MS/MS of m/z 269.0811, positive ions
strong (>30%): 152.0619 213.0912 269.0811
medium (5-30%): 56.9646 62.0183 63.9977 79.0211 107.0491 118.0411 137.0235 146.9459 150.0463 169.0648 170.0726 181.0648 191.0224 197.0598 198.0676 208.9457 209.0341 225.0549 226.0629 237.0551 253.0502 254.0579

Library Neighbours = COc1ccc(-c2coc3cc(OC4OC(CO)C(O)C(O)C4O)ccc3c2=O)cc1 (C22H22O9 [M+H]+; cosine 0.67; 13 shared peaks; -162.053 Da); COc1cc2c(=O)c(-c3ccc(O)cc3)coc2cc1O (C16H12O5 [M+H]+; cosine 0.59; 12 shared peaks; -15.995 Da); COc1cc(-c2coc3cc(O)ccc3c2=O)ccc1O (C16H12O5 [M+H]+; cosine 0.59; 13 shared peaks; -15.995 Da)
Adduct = [M+H-H2O]+
Formula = C16H14O5
Fragments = 213.0912 C14H13O2+; 197.0598 C13H9O2+; 169.0648 C12H9O+
Name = Isosakuranetin
Smiles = COc1ccc(C2CC(=O)c3c(O)cc(O)cc3O2)cc1
Reported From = Chromolaena odorata, Artemisia campestris, Populus tremuloides, Populus grandidentata and 30 more
Instrument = Orbitrap ID-X, MSn scans merged into one pseudo-MS2
Collision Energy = stepped or merged NCE 20/40/45/60
